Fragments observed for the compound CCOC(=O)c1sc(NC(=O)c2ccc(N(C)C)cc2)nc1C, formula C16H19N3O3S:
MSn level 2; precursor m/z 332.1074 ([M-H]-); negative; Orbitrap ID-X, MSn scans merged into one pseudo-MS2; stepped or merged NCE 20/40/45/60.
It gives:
m/e	rel_int	ion
41.998	5	CNO-
57.976	3
69.988	3
107.025	2
111.002	2	C4H3N2S-
137.989	7	C5H2N2OS-
172.052	69
173.059	25
184.031	12	C7H8N2O2S-
188.046	4
188.083	100
260.087	3	C13H14N3OS-
332.107	48	C16H18N3O3S-
